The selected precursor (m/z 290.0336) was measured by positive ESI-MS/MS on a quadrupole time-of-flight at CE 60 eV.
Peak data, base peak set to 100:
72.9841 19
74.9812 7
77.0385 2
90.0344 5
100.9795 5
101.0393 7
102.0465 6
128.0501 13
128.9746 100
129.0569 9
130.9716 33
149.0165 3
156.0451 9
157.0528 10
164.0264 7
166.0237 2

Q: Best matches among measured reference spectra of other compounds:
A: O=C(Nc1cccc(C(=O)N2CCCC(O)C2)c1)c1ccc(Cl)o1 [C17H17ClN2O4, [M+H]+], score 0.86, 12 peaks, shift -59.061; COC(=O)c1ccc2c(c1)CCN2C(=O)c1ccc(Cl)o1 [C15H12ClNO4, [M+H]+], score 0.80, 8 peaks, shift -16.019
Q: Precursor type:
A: [M+H]+
Q: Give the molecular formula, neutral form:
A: C13H8ClN3O3
Q: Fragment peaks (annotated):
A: 157.0528 C10H7NO+; 128.9746 C5H2ClO2+; 72.9841 C3H2Cl+
Q: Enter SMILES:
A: C(=O)(Nc1cccc(-c2nnco2)c1)c1ccc(Cl)o1
